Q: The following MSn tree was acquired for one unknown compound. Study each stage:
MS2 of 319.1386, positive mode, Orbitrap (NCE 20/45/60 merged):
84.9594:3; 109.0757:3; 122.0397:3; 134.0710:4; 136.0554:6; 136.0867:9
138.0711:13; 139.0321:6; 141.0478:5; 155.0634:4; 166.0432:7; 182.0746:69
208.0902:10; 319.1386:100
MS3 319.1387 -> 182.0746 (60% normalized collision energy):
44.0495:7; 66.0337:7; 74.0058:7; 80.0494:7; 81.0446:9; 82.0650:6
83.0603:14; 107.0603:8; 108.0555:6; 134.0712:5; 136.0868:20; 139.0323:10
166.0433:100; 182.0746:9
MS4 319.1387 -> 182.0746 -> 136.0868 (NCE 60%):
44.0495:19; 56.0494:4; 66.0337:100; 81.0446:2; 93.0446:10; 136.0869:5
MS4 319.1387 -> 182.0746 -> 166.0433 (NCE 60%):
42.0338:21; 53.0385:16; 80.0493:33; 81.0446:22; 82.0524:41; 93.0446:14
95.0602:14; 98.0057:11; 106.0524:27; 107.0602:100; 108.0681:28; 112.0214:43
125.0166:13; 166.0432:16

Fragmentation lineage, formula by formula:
C16H20FN4S+ -(C8H8FN)-> C8H12N3S+ -(CH2S)-> C7H10N3+
C16H20FN4S+ -(C8H8FN)-> C8H12N3S+ -(CH4)-> C7H8N3S+
{"adduct": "[M+H]+", "formula": "C16H19FN4S", "smiles": "CSc1ncc(C)c(N2CCN(c3ccc(F)cc3)CC2)n1"}
